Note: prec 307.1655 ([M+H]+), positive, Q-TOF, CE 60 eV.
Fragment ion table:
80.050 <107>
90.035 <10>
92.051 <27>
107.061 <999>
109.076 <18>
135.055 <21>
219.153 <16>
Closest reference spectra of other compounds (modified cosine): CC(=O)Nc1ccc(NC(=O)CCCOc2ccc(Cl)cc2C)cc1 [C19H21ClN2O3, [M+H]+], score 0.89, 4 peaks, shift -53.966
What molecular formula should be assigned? C16H22N2O4
Exercise: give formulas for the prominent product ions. 107.061 C6H7N2+; 80.050 C5H6N+
Which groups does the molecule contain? carboxylic acid, amide, benzene ring
Structure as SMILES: CC(C)C(=O)Nc1ccc(NC(=O)CC(C)(C)C(=O)O)cc1
